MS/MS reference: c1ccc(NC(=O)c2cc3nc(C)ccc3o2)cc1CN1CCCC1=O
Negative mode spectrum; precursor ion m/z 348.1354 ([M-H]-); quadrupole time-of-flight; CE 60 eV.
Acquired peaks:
90.035=0.11 131.038=0.06 132.046=1.00
CCS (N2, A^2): 195.9
